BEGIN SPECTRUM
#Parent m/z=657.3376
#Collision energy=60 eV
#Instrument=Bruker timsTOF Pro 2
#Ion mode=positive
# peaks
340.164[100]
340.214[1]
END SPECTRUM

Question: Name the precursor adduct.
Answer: [2M+Na]+
Question: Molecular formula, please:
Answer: C17H23N3O3
Question: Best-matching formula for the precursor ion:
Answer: C34H46N6NaO6+
Question: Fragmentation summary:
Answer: 340.164 C17H23N3NaO3+
